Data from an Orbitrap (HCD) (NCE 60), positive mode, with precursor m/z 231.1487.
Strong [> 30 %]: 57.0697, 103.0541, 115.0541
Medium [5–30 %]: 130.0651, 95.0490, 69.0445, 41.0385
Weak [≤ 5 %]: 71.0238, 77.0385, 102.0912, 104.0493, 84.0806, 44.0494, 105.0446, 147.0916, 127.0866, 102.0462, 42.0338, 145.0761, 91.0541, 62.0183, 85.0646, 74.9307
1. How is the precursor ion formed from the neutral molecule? [M+H]+
2. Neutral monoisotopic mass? 230.1419
3. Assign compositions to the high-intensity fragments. 115.0541 C9H7+; 103.0541 C8H7+; 57.0697 C4H9+
4. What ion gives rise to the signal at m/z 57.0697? C4H9+
5. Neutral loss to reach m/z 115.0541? C5H12N2O
6. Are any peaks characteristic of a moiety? 77.0385 = phenyl, 57.0697 = butyl cation
7. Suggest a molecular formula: C14H18N2O
8. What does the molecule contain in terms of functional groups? amide; benzene ring
9. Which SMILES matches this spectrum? CC(C)(C)C(=O)N1N=CCC1c1ccccc1
